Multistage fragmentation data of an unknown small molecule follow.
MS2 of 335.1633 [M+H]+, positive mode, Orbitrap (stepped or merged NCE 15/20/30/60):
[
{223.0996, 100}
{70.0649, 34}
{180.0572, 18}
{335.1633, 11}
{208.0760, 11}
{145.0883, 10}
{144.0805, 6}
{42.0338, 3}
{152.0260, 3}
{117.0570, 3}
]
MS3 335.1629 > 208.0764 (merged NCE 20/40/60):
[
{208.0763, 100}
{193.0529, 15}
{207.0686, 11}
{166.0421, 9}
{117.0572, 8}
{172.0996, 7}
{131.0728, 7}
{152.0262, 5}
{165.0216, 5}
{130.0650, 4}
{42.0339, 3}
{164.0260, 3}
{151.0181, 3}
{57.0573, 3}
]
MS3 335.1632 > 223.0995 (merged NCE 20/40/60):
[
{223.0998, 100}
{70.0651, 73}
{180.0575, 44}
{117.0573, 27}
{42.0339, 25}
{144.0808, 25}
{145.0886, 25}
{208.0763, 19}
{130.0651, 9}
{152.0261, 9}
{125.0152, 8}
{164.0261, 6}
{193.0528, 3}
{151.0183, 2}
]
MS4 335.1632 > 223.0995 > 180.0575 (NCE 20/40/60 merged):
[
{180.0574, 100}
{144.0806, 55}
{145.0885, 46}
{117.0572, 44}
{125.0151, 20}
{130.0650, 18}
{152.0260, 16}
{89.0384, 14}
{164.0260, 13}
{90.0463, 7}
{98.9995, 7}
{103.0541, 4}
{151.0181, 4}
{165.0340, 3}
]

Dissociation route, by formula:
C17H24ClN4O+ -(C5H8N2O)-> C12H16ClN2+ -(C2H5N)-> C10H11ClN+
{"formula": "C17H23ClN4O", "smiles": "Cc1ccc(Cl)cc1N1CCN(Cc2nc(C(C)C)no2)CC1"}
